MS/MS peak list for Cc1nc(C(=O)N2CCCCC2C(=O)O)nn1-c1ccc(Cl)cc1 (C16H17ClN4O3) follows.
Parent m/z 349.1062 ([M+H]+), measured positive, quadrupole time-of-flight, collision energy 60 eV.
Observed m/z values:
238.039 2
220.028 40 C10H7ClN3O+
179.001 2
151.006 100
139.006 5
111.000 24 C6H4Cl+
99.000 43
84.082 3 C5H10N+
CCS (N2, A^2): 183.1
